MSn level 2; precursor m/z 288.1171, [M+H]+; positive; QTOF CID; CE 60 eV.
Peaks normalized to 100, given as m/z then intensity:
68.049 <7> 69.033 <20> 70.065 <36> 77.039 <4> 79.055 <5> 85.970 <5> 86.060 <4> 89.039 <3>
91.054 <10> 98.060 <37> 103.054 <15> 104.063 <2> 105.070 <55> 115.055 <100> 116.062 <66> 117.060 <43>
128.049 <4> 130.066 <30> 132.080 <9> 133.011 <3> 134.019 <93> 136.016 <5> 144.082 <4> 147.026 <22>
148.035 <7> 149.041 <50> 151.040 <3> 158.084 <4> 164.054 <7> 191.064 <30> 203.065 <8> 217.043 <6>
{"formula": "C15H17N3OS", "smiles": "Cc1ccccc1-c1cnc(NC(=O)C2CCNC2)s1"}
